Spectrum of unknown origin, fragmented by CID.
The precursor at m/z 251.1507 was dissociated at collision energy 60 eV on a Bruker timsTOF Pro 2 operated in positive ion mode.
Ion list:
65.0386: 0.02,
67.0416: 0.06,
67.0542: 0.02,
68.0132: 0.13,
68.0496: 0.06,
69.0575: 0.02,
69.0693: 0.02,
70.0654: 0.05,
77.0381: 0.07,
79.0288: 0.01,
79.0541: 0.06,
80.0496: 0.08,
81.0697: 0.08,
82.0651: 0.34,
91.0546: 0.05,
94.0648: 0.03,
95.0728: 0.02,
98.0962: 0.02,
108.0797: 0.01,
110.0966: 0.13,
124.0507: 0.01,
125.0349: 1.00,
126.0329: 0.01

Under [M+H]+, neutral M equals 251.1507 - 1.0073 = 250.1434 Da.
There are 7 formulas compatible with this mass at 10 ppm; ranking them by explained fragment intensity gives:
C12H18N4O2 +1.8 ppm, 100%
C7H19ClN8 +5.2 ppm, 79%
C10H23N2O3P -4.8 ppm, 36%
C9H19FN4O3 -2.8 ppm, 35%
C11H23ClN2O2 -5.5 ppm, 5%
Best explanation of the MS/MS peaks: C12H18N4O2 (+1.8 ppm, RDBE 6).
With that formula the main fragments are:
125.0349 C5H5N2O2+, loss of C7H14N2
110.0966 C7H12N+, loss of C5H7N3O2
82.0651 C5H8N+, loss of C7H11N3O2
80.0496 C5H6N+, loss of C7H13N3O2
68.0132 C3H2NO+, loss of C9H17N3O
Compound: Cn1nc(C(=O)NC2CCNC23CCC3)cc1O; Formula: C12H18N4O2
The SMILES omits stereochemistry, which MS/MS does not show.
